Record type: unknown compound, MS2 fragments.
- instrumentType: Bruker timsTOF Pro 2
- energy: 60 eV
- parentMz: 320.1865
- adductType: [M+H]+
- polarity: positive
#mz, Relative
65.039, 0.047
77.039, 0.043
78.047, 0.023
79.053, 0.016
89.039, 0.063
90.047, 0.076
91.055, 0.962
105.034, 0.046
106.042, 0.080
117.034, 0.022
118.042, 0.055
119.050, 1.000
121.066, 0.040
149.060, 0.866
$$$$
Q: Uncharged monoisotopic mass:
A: 319.1784
Q: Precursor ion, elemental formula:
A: C18H26NO4+
Q: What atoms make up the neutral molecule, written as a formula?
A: C18H25NO4
Q: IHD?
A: 7
Q: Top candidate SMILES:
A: COC(=O)c1cccc(CN2CC(O)C(O)CC23CCCC3)c1
